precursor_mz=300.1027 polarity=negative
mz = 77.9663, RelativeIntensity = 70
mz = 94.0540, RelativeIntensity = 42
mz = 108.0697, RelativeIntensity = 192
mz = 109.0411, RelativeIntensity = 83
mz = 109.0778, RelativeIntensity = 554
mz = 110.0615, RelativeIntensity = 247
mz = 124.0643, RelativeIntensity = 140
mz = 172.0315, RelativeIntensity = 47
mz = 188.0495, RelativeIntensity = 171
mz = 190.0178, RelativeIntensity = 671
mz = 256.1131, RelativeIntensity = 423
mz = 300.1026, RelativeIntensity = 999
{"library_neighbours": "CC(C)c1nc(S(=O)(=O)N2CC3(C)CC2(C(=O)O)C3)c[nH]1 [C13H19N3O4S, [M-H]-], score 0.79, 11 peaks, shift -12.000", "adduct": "[M-H]-", "formula": "C12H19N3O4S", "fragments": "256.1131 C11H18N3O2S-, 190.0178 C6H8NO4S-, 188.0495 C6H10N3O2S-, 172.0315 C6H8N2O2S-, 110.0615 C6H8NO-, 109.0778 C6H9N2-, 108.0697 C6H8N2-, 77.9663 NO2S-", "smiles": "CC(C)c1nc(S(=O)(=O)N2CCCC(C(=O)O)C2)c[nH]1", "name": "(3R)-1-{[2-(propan-2-yl)-1H-imidazol-4-yl]sulfonyl}piperidine-3-carboxylic acid", "instrument": "Bruker timsTOF Pro 2", "collision_energy": "20/40/60 eV combined", "ccs": "163.6"}
